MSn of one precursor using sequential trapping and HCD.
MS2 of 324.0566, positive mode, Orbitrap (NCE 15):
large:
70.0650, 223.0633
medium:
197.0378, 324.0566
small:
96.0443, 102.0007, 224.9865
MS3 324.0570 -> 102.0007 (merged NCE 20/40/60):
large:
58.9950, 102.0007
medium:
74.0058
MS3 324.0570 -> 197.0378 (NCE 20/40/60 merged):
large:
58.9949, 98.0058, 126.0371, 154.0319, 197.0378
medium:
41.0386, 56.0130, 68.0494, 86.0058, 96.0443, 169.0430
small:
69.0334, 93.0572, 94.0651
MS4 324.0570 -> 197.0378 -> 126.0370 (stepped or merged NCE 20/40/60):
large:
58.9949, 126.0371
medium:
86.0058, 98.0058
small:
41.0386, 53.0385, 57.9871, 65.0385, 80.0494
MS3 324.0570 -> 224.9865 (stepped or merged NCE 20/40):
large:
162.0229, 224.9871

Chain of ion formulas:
C14H15ClN3O2S+ -(C11H11ClN2O)-> C3H4NOS+
C14H15ClN3O2S+ -(C6H6ClN)-> C8H9N2O2S+ -(C2HNO2)-> C6H8NS+
Question: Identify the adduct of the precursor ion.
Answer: [M+H]+
Question: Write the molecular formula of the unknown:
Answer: C14H14ClN3O2S
Question: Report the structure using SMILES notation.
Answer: c1(NC(=O)N2CCC(Oc3nccs3)C2)ccccc1Cl
Question: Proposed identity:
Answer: N-(2-chlorophenyl)-3-(1,3-thiazol-2-yloxy)pyrrolidine-1-carboxamide
